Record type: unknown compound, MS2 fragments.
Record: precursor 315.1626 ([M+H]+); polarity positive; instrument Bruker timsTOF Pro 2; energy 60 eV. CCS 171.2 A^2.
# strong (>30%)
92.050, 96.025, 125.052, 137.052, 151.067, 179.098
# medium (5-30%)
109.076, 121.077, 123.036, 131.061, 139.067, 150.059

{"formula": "C17H19FN4O", "name": "1-(5-fluoropyridin-2-yl)-N-(5-methylpyridin-2-yl)piperidine-3-carboxamide", "smiles": "Cc1ccc(NC(=O)C2CCCN(c3ccc(F)cn3)C2)nc1"}
